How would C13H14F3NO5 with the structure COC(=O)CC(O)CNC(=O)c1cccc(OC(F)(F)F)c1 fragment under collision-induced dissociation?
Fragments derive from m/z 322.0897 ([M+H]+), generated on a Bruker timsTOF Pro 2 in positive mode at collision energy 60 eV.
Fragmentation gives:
Big peaks [> 30 %]: 95.0291
Mid-size peaks [5–30 %]: 74.0153; 75.0228; 161.0216; 189.0165
Small peaks [≤ 5 %]: 92.0256; 113.0407; 133.0258
Collision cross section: 169.5
